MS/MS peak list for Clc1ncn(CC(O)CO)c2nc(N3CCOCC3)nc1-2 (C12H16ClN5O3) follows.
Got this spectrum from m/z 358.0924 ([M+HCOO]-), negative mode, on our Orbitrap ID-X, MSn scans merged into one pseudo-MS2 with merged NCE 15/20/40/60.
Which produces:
(44.9978,1.00)  (142.0159,0.22)  (144.0316,0.23)[C6H2N5-]  (156.0316,0.18)[C7H2N5-]  (157.0394,0.20)  (194.0237,0.27)[C7H5ClN5-]  (202.0733,1.00)[C9H8N5O-]  (208.0394,0.50)[C8H7ClN5-]  (220.0396,0.23)[C9H7ClN5-]  (231.0759,0.59)  (238.0499,0.36)[C9H9ClN5O-]  (252.0656,0.22)[C10H11ClN5O-]  (282.0759,0.34)[C11H13ClN5O2-]  (358.0916,0.20)
